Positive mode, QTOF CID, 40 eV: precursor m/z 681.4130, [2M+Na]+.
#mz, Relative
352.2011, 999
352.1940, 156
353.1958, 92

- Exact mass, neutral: 329.2103
- Elemental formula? C19H27N3O2
